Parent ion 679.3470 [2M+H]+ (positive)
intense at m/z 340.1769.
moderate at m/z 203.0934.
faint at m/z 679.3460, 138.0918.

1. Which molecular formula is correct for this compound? C18H21N5O2
2. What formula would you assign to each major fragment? 340.1769 C18H22N5O2+; 203.0934 C10H11N4O+
3. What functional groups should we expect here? lactam; urea; benzene ring; pyrazole
4. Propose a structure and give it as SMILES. O=C1CC2(NC(=O)Nc3cnn(-c4ccccc4)c3)CCCCC2N1
5. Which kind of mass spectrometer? Bruker timsTOF Pro 2
6. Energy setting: 20 eV
7. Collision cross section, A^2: 256.9
